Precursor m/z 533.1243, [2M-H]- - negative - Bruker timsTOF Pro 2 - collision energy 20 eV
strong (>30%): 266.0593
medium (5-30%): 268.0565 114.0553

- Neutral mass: 267.0662
- Which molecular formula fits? C13H14ClNO3
- Determine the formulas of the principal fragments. 266.0593 C13H13ClNO3-; 114.0553 C5H8NO2-
- Structural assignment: O=C(O)C1CCN(C(=O)Cc2ccccc2Cl)C1
